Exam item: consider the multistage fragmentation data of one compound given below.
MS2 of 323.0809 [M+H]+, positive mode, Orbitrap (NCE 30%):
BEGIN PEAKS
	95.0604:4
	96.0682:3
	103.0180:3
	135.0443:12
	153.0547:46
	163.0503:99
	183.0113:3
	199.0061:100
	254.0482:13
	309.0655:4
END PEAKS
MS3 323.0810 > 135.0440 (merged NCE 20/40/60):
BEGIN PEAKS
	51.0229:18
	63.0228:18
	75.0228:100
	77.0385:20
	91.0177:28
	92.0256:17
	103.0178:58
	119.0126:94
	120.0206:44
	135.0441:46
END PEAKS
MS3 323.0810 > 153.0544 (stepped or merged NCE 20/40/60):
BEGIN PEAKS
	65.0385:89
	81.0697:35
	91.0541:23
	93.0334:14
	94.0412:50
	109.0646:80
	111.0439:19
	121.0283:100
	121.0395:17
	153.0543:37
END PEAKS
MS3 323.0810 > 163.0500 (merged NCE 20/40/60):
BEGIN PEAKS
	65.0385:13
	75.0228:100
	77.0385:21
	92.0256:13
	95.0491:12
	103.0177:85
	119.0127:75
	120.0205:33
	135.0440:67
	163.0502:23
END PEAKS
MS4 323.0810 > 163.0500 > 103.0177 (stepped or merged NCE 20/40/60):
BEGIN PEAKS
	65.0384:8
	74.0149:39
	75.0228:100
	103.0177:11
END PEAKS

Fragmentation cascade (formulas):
C13H15N4O4S+ -(C5H8N4O2S)-> C8H7O2+
Which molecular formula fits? C13H14N4O4S. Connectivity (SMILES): c1cn(C2CN(S(=O)(=O)c3ccc(C(=O)OC)cc3)C2)nn1.
